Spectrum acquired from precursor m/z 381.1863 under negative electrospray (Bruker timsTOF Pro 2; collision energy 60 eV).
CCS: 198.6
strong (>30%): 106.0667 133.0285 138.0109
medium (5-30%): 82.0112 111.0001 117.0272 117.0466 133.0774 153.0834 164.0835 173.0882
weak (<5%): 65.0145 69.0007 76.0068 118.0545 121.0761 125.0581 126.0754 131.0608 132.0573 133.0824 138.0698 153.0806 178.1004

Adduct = [M-H]-
Formula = C17H24F2N6O2
Fragments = 173.0882 C8H11F2N2-; 164.0835 C8H10N3O-; 153.0834 C8H10FN2-; 138.0109 C5HFN3O-; 133.0774 C8H9N2-; 117.0272 C4H3F2N2-; 106.0667 C7H8N-; 65.0145 C3HN2-
Rdbe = 8
Smiles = COCc1nc2n(n1)CC(NC(=O)c1cnn(CC(C)C)c1C(F)F)CC2
